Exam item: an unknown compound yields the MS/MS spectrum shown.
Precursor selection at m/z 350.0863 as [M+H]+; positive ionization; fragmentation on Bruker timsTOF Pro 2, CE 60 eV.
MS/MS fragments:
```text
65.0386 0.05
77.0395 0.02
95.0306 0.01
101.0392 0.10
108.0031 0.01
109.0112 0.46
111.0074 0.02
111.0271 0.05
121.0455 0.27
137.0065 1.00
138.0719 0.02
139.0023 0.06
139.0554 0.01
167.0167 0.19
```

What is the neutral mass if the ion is [M+H]+? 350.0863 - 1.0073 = 349.0790 Da.
Accurate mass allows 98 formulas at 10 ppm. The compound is C17H16FNO4S (+1.8 ppm, 10 rings plus double bonds).
Explaining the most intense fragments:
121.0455 C8H6F+, loss of C9H11NO4S
109.0112 C6H5S+, loss of C11H12FNO4
Parts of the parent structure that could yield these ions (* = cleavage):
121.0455 *C(*)(C)c1ccc(F)cc1
Confirmed: CC(NC(=O)c1cc2c(s1)CCOC2)(C(=O)O)c1ccc(F)cc1 (C17H16FNO4S).
